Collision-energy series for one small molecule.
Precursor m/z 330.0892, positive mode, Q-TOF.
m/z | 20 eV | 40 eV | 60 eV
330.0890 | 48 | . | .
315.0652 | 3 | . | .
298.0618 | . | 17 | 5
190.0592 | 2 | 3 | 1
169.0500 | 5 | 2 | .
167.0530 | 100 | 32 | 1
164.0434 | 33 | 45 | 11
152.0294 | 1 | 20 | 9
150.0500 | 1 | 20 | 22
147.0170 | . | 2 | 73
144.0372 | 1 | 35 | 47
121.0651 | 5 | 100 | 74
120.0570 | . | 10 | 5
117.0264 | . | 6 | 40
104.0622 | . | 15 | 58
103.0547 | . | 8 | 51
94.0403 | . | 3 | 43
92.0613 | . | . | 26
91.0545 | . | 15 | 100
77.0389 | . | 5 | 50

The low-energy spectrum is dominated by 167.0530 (C9H11OS+), the high-energy spectrum by 91.0545 (C7H7+).
- Which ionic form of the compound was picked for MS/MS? [M+H]+
- Which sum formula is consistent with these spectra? C14H14F3N3OS
- Top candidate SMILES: CC(Nc1nccc(C(F)(F)F)n1)c1ccc(S(C)=O)cc1
